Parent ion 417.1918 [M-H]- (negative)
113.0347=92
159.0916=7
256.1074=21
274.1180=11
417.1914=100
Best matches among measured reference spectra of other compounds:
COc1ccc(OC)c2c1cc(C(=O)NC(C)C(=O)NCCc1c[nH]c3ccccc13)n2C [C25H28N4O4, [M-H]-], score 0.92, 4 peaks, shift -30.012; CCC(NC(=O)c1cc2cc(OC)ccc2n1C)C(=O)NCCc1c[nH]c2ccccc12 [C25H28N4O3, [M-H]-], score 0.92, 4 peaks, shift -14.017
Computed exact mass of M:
418.2005
Molecular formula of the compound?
C24H26N4O3
Compound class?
Carboxylic acids and derivatives
What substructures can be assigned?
amide, methoxy, benzene ring, indole
Suggested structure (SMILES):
COc1ccc2c(c1)cc(C(=O)NC(C)C(=O)NCCc1c[nH]c3ccccc13)n2C
MS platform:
Orbitrap ID-X
Collision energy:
NCE 20%
